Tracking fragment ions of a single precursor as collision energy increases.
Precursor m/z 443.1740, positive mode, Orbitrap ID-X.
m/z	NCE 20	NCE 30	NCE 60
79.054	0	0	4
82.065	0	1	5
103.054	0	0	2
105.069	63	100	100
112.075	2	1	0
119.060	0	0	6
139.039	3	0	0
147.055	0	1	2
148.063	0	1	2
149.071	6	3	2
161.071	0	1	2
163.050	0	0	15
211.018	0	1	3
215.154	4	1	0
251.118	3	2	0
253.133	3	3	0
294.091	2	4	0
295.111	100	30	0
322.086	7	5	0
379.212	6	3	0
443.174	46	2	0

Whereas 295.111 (C14H19N2O3S+) is the most intense fragment under gentle conditions, 105.069 (C8H9+) prevails under harsh ones.
Adduct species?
[M+H]+
Formula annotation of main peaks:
295.111 C14H19N2O3S+, 105.069 C8H9+
Chemical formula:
C22H26N4O4S
Report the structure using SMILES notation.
Cc1cccc(CNC(=O)C2CCN(S(=O)(=O)c3ccc(-c4cc(C)[nH]n4)o3)CC2)c1
Compound:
1-{[5-(3-METHYL-1H-PYRAZOL-5-YL)FURAN-2-YL]SULFONYL}-N-[(3-METHYLPHENYL)METHYL]PIPERIDINE-4-CARBOXAMIDE
